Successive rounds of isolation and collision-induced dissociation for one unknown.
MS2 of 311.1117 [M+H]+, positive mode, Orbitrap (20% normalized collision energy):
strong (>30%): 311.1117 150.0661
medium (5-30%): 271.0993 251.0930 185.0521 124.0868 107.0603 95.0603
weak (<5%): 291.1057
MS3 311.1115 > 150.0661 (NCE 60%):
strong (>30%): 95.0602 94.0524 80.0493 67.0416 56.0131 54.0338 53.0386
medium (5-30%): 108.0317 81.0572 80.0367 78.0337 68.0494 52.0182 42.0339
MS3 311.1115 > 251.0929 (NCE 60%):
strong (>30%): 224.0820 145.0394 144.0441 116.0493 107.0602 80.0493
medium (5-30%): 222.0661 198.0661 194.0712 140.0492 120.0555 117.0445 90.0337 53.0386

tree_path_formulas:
C14H14F3N4O+ -(C7H6F3N)-> C7H8N3O+
C14H14F3N4O+ -(F3H3)-> C14H11N4O+
FORMULA: C14H13F3N4O
SMILES: FC(F)(F)c1ccccc1NC(=O)N1CCc2nc[nH]c2C1
NAME: N-[2-(TRIFLUOROMETHYL)PHENYL]-1H,4H,5H,6H,7H-IMIDAZO[4,5-C]PYRIDINE-5-CARBOXAMIDE
